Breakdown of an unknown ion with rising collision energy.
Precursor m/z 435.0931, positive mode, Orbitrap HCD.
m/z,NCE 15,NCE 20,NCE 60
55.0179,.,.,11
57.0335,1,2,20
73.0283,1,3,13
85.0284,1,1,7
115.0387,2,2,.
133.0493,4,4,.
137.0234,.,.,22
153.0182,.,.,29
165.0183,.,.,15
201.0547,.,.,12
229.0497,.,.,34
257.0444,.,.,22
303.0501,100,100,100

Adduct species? [M+H]+. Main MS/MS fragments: 303.0501 C15H11O7+, 257.0444 C14H9O5+, 165.0183 C8H5O4+, 153.0182 C7H5O4+, 73.0283 C3H5O2+, 57.0335 C3H5O+, 55.0179 C3H3O+. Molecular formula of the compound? C20H18O11. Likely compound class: Phenylpropanoids and polyketides > Flavonoids > Flavonoid glycosides. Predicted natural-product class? Shikimates and Phenylpropanoids > Flavonoids > Flavonols. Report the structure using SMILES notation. O=c1c(OC2OC(CO)C(O)C2O)c(-c2ccc(O)c(O)c2)oc2cc(O)cc(O)c12. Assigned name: Avicularin.
